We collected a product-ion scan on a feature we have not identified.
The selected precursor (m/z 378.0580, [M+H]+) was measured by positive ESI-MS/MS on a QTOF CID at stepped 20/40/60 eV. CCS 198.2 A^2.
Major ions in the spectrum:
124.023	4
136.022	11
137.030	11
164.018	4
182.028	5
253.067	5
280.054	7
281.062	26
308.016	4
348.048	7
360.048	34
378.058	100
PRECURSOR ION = C16H16N3O4S2+
FORMULA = C16H15N3O4S2
RDBE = 11
SMILES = CS(=O)(=O)c1ccc(-c2noc(-c3cnc(C4CCCO4)s3)n2)cc1
NAME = 3-(4-methanesulfonylphenyl)-5-[2-(oxolan-2-yl)-1,3-thiazol-5-yl]-1,2,4-oxadiazole
